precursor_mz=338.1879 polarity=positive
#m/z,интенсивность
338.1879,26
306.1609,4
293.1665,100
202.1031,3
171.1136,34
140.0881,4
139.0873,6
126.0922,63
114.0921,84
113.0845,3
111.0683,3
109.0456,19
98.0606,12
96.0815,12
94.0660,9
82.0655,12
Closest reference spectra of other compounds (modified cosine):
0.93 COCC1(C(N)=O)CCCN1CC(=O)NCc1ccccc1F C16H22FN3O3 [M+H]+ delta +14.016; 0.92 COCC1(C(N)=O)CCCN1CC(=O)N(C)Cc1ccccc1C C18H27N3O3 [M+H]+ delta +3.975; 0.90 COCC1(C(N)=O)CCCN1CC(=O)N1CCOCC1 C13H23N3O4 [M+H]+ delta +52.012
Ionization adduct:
[M+H]+
What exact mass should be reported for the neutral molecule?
337.1802
Molecular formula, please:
C17H24FN3O3
Which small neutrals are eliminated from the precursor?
CH3NO (formamide (or NH3 + CO)) to 293.1665
SMILES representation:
COCC1(C(N)=O)CCCN1CC(=O)N(C)Cc1ccccc1F
Instrument:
Bruker timsTOF Pro 2
Collision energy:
20/40/60 eV combined
Collision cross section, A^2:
176.9
